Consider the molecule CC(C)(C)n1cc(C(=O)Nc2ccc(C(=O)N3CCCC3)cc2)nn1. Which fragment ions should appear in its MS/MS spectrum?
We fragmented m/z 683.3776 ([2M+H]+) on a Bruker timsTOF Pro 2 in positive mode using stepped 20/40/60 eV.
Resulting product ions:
187.051 3 C10H7N2O2+
201.103 6 C12H13N2O+
217.098 2 C12H13N2O2+
230.130 8
258.124 2
286.130 49 C14H16N5O2+
342.194 100 C18H24N5O2+
CCS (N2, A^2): 277.8
